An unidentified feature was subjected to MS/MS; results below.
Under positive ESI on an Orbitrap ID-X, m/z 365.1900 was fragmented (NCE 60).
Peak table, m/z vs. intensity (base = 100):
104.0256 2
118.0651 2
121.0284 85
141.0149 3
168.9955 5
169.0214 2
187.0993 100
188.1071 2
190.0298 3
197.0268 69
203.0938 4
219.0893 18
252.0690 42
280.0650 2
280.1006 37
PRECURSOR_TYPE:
[M+H]+
MONOISOTOPIC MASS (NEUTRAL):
364.1821
Annotated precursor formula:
C19H29N2O3S+
Main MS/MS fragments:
280.1006 C14H18NO3S+, 252.0690 C12H14NO3S+, 197.0268 C9H9O3S+, 187.0993 C12H13NO+, 168.9955 C7H5O3S+
Best-fit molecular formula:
C19H28N2O3S
Which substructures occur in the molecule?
amide; sulfone; tertiary amine; benzene ring; piperidine; pyrrolidine
Report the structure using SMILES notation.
CCS(=O)(=O)c1ccc(C(=O)N2CCCC2CN2CCCCC2)cc1
